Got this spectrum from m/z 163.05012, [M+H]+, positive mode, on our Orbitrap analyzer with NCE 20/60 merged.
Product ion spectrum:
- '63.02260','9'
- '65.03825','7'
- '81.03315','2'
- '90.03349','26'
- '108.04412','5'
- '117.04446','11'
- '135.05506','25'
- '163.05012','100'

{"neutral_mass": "162.0429", "precursor_ion": "C8H7N2O2+", "fragments": "135.05506 C7H7N2O+, 117.04446 C7H5N2+", "neutral_losses": "CO (carbon monoxide) to 135.05506; CH2O2 (formic acid (or H2O + CO)) to 117.04446", "formula": "C8H6N2O2", "rdbe": "7", "groups": "carboxylic acid, pyridine, imidazole", "smiles": "O=C(O)c1cccn2ccnc12", "name": "imidazo[1,2-a]pyridine-8-carboxylic acid"}
